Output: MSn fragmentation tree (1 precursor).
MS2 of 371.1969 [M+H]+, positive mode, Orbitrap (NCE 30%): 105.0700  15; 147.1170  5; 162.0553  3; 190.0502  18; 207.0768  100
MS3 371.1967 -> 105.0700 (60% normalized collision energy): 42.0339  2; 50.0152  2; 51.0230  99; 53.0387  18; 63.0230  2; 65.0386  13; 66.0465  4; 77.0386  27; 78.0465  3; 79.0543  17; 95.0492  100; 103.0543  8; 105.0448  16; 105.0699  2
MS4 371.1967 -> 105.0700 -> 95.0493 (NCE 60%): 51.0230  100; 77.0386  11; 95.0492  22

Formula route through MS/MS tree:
C21H27N2O4+ -(C13H18N2O4)-> C8H9+
Formula: C21H26N2O4
What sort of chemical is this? Benzoxazinones
Structure, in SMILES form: Cc1ccccc1CC(C)(C)NCC(O)c1ccc(O)c2c1OCC(=O)N2
